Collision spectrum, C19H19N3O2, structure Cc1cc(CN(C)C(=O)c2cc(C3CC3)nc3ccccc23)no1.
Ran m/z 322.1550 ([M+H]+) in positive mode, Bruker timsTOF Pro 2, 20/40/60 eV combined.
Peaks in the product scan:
         m/z    intensità assegnazione
--------------------------------------
     128.051         0.07       C9H6N+
     154.066         0.17      C11H8N+
     167.073         0.28      C12H9N+
     168.081         0.61     C12H10N+
     169.089         0.88     C12H11N+
     195.093         0.05    C13H11N2+
     196.079         0.19
     197.094         0.08
     208.100         0.05    C14H12N2+
     227.118         0.04   C14H15N2O+
     266.129         0.05   C16H16N3O+
     322.156         1.00  C19H20N3O2+
